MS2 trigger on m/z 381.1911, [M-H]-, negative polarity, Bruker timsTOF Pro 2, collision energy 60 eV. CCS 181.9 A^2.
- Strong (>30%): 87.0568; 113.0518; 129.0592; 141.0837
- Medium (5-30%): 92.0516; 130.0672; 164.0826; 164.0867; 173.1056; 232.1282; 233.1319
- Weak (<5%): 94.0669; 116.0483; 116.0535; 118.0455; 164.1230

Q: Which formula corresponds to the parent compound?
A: C19H25F3N4O
Q: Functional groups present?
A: tertiary amine; urea; benzene ring; indole; piperidine; trifluoromethyl
Q: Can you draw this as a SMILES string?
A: CCN(Cc1ccc2[nH]ccc2c1)C(=O)NC1CCN(CC(F)(F)F)CC1
